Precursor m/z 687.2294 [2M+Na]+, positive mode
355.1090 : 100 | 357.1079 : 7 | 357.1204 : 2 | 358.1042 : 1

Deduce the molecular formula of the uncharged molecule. C17H20N2O3S. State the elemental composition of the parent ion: C34H40N4NaO6S2+. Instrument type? Bruker timsTOF Pro 2. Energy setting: 60 eV. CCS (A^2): 259.6.
